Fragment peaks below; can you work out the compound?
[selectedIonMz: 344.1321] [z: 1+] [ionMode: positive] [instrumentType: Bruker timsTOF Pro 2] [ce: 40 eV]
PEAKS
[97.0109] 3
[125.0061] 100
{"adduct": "[M+H]+", "formula": "C19H21NO3S", "smiles": "COC(=O)C1(c2ccccc2)CCN(C(=O)c2ccc(C)s2)CC1", "name": "methyl 1-(5-methylthiophene-2-carbonyl)-4-phenylpiperidine-4-carboxylate"}
